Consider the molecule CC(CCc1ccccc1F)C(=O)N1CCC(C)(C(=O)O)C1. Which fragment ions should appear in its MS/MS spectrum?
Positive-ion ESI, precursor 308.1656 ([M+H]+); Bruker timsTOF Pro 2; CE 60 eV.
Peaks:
83.0292 (10), 84.0808 (8, C5H10N+), 109.0454 (100, C7H6F+)
CCS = 166.6
